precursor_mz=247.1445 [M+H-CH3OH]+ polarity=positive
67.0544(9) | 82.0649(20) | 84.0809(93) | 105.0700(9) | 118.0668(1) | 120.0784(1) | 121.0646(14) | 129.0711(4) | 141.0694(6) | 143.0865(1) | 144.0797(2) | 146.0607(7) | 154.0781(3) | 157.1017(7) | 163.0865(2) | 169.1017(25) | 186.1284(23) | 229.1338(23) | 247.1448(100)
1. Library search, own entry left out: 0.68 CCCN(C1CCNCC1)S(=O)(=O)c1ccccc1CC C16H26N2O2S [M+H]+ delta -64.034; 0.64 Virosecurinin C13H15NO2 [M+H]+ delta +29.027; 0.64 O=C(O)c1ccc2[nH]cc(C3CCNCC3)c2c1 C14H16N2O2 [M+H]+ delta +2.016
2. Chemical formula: C15H22N2O3
3. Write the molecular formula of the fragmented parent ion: C14H19N2O2+
4. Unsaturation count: 6
5. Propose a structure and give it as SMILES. COC1(CNC(=O)NCc2cccc(CO)c2)CCC1
6. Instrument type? Bruker timsTOF Pro 2
7. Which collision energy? 20 eV
8. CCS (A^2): 156.6
